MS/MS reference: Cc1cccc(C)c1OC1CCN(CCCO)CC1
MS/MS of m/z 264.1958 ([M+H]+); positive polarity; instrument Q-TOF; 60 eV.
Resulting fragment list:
98.097 100 C6H12N+
70.066 16 C4H8N+
84.081 14 C5H10N+
112.112 5 C7H14N+
96.081 4 C6H10N+
82.065 3 C5H8N+
83.073 2 C5H9N+
69.070 2 C5H9+
